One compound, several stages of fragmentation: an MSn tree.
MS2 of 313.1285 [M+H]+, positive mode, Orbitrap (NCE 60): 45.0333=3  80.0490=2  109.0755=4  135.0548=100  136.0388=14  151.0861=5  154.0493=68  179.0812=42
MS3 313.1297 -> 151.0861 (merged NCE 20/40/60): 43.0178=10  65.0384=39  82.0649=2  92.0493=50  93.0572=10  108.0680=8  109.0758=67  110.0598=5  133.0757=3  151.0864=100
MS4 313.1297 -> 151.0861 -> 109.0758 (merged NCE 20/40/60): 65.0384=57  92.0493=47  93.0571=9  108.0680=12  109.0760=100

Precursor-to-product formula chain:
C16H17N4O3+ -(C8H6N2O2)-> C8H11N2O+ -(C2H2O)-> C6H9N2+
FORMULA	C16H16N4O3
SMILES	Cn1cccc(C(=O)NCCn2cc(-c3ccco3)cn2)c1=O
